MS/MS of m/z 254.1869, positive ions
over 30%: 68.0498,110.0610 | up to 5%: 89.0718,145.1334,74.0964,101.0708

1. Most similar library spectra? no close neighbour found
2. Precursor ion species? [M+H]+
3. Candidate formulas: C10H24FN3O3 (-2.2 ppm), C13H23N3O2 (+2.4 ppm), C8H24ClN7 (+5.7 ppm)
4. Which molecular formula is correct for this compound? C13H23N3O2
5. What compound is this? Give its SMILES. Cc1noc(C)c1CN(C)CC(=O)NC(C)(C)C
6. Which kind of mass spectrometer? Bruker timsTOF Pro 2
7. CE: 40 eV
8. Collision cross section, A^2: 161.7
